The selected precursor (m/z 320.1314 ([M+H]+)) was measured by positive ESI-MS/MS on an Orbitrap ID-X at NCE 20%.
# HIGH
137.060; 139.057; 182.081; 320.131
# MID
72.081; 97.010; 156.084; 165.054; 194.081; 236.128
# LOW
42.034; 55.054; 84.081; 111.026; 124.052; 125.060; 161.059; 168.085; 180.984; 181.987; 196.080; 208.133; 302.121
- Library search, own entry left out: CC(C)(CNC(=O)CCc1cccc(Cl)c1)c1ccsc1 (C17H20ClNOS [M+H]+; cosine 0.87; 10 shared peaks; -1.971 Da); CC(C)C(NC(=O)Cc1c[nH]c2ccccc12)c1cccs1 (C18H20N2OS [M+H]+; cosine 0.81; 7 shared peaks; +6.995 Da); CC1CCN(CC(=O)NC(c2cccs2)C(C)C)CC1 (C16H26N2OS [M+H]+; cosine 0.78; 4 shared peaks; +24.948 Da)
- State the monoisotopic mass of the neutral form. 319.1242
- So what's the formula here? C17H21NO3S
- What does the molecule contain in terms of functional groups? amide, methoxy, benzene ring, thiophene
- Proposed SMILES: COc1ccc(OCC(=O)NCC(C)(C)c2ccsc2)cc1
- What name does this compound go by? 2-(4-methoxyphenoxy)-N-[2-methyl-2-(thiophen-3-yl)propyl]acetamide
